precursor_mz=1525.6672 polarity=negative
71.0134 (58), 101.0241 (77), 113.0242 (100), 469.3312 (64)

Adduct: [M-H]-
Neutral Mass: 1526.6777
Formula: C70H110O36
Class: Terpene glycosides
Smiles: CC1OC(OC2C(O)C(OC(=O)C34CCC(C)(C)CC3C3=CCC5C6(C)CCC(OC7OC(C(=O)O)C(O)C(OC8OCC(O)C(O)C8O)C7OC7OC(CO)C(O)C(O)C7O)C(C)(C=O)C6CCC5(C)C3(C)CC4O)OC(C)C2OC2OC(C)C(OC3OCC(O)C(O)C3O)C(O)C2O)C(O)C(O)C1O
Instrument: Orbitrap ID-X
Collision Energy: merged NCE 20/45/60
